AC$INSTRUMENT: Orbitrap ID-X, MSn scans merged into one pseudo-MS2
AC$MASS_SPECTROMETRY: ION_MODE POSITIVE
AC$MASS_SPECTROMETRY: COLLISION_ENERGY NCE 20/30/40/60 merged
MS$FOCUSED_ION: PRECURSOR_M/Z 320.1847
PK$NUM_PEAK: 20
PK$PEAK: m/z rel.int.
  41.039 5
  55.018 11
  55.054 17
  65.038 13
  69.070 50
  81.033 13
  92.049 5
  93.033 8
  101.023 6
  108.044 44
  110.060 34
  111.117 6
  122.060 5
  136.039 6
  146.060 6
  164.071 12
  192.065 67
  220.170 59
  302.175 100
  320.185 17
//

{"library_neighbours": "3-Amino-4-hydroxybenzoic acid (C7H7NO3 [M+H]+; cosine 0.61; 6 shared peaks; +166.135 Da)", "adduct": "[M+H]+", "formula": "C18H25NO4", "fragments": "302.175 C18H24NO3+; 220.170 C14H22NO+; 192.065 C10H10NO3+; 110.060 C6H8NO+; 108.044 C6H6NO+; 69.070 C5H9+; 65.038 C5H5+; 55.054 C4H7+", "smiles": "O=C(O)CCC(=O)Nc1ccc(OCCC2CCCCC2)cc1", "name": "4-[4-(2-cyclohexylethoxy)anilino]-4-oxobutanoic acid"}
